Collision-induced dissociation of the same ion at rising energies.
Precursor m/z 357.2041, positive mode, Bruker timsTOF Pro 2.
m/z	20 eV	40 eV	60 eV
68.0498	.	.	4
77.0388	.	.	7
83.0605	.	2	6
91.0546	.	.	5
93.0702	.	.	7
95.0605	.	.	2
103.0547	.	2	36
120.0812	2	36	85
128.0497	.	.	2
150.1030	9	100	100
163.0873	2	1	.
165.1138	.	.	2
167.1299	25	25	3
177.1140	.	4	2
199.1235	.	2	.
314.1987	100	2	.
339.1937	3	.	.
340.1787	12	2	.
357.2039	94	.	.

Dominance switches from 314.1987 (C17H24N5O+) to 150.1030 (C8H12N3+) across the collision energy range.
ADDUCT: [M+H]+
FORMULA: C18H24N6O2
SMILES: c1(CC(NC(N)=O)C(=O)NC2CCCn3nc(CC)nc32)ccccc1
